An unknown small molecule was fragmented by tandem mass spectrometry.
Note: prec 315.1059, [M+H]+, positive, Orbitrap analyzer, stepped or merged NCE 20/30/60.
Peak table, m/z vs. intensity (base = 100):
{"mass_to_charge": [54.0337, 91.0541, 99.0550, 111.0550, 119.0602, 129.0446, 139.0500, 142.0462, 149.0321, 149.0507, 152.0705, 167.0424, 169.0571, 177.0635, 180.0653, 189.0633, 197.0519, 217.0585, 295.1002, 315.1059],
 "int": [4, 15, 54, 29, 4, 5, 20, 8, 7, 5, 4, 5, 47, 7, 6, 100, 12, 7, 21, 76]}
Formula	C13H13F3N4O2
Smiles	Cc1cc(NC(=O)Cn2nc(C(F)(F)F)cc2C2CC2)no1
